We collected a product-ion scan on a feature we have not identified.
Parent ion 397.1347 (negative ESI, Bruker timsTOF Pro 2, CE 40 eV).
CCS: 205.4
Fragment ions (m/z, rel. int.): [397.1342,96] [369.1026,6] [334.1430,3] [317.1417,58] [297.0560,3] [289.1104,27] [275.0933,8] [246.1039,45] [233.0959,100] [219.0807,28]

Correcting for [M-H]-, the parent compound comes out at 397.1347 + 1.0073 = 398.1420 Da.
144 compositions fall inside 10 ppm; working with C20H22N4O3S (+1.8 ppm; RDBE 12).
Sub-formulas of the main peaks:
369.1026 C18H17N4O3S-, loss of ethylene (C2H4)
317.1417 C19H17N4O-, loss of CH4O2S
289.1104 C17H13N4O-, loss of C3H8O2S
Substructures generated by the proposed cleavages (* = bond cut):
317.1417 *c1ccc2ncnc(Nc3ccc(C(=O)N(CC)CC)cc3)c2c1
Compound: CCN(CC)C(=O)c1ccc(Nc2ncnc3ccc(S(C)(=O)=O)cc23)cc1; Formula: C20H22N4O3S
